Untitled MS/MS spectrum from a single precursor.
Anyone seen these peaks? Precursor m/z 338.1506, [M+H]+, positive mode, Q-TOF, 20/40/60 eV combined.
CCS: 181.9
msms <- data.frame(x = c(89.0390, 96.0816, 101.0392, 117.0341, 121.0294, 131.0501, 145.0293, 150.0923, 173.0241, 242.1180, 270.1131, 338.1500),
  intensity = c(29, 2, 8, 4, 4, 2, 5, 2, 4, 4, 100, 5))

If [M+H]+ is correct, the neutral compound is 338.1506 - 1.0073 = 337.1433 Da.
49 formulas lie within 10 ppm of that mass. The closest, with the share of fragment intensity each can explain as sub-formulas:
C19H19N3O3 +2.0 ppm, 100%
C14H20ClN7O +4.6 ppm, 100%
C13H20N7O2P +5.1 ppm, 100%
C12H16FN9O2 +6.6 ppm, 100%
Tie-break: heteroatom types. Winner C19H19N3O3 (+2.0 ppm, RDBE 12); runner-up C14H20ClN7O needs more element kinds.
Fragments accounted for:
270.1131 C16H16NO3+, loss of C3H4N2
242.1180 C15H16NO2+, loss of C4H4N2O
173.0241 C10H5O3+, loss of C9H15N3
145.0293 C9H5O2+, loss of C10H15N3O
117.0341 C8H5O+, loss of C11H15N3O2
101.0392 C8H5+, loss of C11H15N3O3
The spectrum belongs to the C19H19N3O3 compound O=C(c1cc(=O)c2ccccc2o1)N1CCCCC1Cn1cccn1.
Spatial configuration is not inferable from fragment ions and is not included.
